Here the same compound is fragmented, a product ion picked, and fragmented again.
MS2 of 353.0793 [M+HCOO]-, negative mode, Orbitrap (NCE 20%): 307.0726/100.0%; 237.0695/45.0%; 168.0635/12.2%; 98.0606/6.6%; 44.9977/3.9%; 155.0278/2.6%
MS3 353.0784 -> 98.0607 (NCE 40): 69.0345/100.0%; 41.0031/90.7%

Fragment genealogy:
C13H16F3N2O4S- -(C8H8F3NO3S)-> C5H8NO-
Question: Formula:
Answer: C12H15F3N2O2S
Question: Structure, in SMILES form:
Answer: Cc1cscc1NC(=O)N1CCC(O)(C(F)(F)F)CC1
